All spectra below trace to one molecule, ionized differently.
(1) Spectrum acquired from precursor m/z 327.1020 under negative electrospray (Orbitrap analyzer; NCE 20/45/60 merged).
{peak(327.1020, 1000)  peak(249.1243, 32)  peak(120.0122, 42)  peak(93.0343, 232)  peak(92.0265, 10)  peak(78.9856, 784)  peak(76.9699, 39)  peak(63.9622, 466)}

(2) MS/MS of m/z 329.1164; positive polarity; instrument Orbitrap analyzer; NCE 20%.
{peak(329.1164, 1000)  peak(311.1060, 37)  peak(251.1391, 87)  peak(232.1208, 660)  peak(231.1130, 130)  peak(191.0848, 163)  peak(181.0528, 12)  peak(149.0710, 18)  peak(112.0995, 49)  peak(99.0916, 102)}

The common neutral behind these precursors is 328.1093 from 327.1020 as [M-H]-, 328.1091 from 329.1164 as [M+H]+.
FORMULA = C14H20N2O5S
FRAGMENTS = from the [M+H]+ precursor, 251.1391 C13H19N2O3+; 232.1208 C13H16N2O2+; 231.1130 C13H15N2O2+; 191.0848 C7H15N2O2S+; 99.0916 C5H11N2+
SMILES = CS(=O)(=O)N1CCN(CCOc2cccc(C(=O)O)c2)CC1
